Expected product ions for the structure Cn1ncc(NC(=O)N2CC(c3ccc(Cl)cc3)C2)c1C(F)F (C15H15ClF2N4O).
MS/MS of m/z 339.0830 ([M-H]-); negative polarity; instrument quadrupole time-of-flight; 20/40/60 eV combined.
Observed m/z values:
minor [up to 5%]	133.028; 134.036 [C6H4N3O-]; 149.047 [C6H5N4O-]; 153.057 [C6H6FN4-]; 159.030; 176.027 [C10H7ClN-]; 244.065; 256.052
intermediate [5 to 30%]	145.016; 146.023 [C6H2N4O-]; 160.038 [C7H4N4O-]; 161.047 [C7H5N4O-]; 172.034; 201.023; 299.072 [C15H12ClN4O-]
dominant [over 30%]	201.060; 271.076 [C14H12ClN4-]; 339.084 [C15H14ClF2N4O-]
Ion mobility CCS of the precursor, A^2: 182.8
